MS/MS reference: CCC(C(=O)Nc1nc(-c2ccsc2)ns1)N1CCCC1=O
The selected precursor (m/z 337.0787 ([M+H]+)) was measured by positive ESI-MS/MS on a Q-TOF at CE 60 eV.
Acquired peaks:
| peak_mz | relative abundance [%] |
| :--- | :--- |
| 126.0916 | 100 |
| 69.0335 | 21 |
| 98.0965 | 18 |
| 110.0060 | 5 |
| 141.9780 | 4 |
| 98.0600 | 4 |
| 96.0809 | 4 |
| 86.0604 | 2 |
| 70.0647 | 2 |
